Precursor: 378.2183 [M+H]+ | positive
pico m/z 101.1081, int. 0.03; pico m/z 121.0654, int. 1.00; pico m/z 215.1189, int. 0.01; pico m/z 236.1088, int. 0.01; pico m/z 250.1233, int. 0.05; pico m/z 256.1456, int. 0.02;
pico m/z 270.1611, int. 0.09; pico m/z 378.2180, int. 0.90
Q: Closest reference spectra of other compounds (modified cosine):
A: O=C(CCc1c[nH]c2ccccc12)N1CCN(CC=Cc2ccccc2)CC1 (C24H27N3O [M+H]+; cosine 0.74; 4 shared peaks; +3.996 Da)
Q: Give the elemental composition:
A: C23H27N3O2
Q: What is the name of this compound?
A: 2-(1H-indol-3-yl)-1-{4-[(4-methoxyphenyl)methyl]-1,4-diazepan-1-yl}ethan-1-one
Q: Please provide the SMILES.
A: COc1ccc(CN2CCCN(C(=O)Cc3c[nH]c4ccccc34)CC2)cc1
Q: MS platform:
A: Bruker timsTOF Pro 2
Q: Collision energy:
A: 20 eV
Q: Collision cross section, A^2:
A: 187.3
